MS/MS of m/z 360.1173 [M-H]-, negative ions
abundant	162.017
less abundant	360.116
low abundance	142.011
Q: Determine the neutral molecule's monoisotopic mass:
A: 361.1249
Q: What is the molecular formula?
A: C15H18F3N3O4
Q: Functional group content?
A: amide; methoxy; pyridine; pyrrolidine; trifluoromethyl
Q: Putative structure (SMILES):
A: CNC(=O)C1(COC)CCCN1C(=O)c1ccc(C(F)(F)F)c(=O)[nH]1
Q: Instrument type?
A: Bruker timsTOF Pro 2
Q: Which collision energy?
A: 20 eV
Q: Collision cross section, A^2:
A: 174.2
